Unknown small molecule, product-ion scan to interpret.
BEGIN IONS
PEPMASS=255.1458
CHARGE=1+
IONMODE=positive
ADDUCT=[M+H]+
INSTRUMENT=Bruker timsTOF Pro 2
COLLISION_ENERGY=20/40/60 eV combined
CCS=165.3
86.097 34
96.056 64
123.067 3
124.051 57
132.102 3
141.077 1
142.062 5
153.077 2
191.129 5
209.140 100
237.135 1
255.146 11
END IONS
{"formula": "C11H18N4O3", "smiles": "Cc1n[nH]c(CC(=O)NC(CC(C)C)C(=O)O)n1"}
